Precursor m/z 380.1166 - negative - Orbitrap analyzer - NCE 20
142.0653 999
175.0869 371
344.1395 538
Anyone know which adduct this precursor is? [M+Cl]-. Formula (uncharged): C21H19N3O2. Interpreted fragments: 344.1395 C21H18N3O2-; 175.0869 C10H11N2O-. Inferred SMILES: CC(=O)N1CCc2cc(NC(=O)Nc3cccc4ccccc34)ccc21.
